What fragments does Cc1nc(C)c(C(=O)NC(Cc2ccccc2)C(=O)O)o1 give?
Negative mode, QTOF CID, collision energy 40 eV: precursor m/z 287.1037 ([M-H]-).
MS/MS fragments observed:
s (>30%) at m/z 96.0448 [C5H6NO-].
m (5-30%) at m/z 82.0288 [C4H4NO-],91.0549 [C7H7-],118.0654 [C8H8N-].
w (<5%) at m/z 98.0606 [C5H8NO-],103.0549 [C8H7-],146.0610 [C9H8NO-],184.0771.
CCS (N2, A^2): 170.4
